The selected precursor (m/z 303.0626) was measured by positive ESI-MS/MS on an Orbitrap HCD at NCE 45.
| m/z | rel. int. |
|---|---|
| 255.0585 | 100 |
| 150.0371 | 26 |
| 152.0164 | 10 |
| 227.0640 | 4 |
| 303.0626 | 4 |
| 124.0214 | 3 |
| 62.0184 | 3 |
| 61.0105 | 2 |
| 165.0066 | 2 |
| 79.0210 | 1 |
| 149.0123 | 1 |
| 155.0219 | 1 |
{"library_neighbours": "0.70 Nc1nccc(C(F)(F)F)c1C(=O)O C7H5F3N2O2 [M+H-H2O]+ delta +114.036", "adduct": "[M+H]+", "formula": "C15H14N2OS2"}
